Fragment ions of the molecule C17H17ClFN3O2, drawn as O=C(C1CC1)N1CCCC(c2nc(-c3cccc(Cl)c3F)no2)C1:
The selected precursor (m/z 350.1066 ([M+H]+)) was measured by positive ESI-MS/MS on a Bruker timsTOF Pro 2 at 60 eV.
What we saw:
strong [over 30%]: [84.0811 [C5H10N+], 69.0339 [C4H5O+]]
medium [5 to 30%]: [190.0907 [C11H11FN2+], 82.0656 [C5H8N+], 183.0122 [C8H5ClFN2+], 112.0758 [C6H10NO+], 162.0587 [C9H7FN2+], 189.0831 [C11H10FN2+], 168.9970 [C7H3ClFN2+], 196.9923 [C8H3ClFN2O+]]
weak [up to 5%]: [174.0591 [C10H7FN2+], 128.9904 [C6H3ClF+]]
CCS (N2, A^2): 174.3
